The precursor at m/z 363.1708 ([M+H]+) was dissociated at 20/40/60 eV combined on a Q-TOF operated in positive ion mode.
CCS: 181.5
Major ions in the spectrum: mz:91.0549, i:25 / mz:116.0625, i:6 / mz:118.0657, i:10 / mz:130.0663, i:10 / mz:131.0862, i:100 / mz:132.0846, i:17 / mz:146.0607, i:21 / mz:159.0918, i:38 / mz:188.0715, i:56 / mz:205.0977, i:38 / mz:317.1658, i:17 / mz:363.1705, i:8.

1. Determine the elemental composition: C22H22N2O3
2. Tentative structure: O=C(NC(Cc1c[nH]c2ccccc12)C(=O)O)C1CCc2ccccc2C1
